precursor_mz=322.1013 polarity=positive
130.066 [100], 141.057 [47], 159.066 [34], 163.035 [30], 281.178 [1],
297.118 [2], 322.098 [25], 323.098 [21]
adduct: [M+H]+
formula: C18H15N3OS
diagnostic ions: 130.066 = indolylmethyl (quinolinium)
groups: amide; nitrile; benzene ring; indole; thiophene
smiles: N#Cc1c(NC(=O)Cc2c[nH]c3ccccc23)sc2c1CCC2
instrument: Bruker timsTOF Pro 2
collision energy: 40 eV
ccs: 198.5
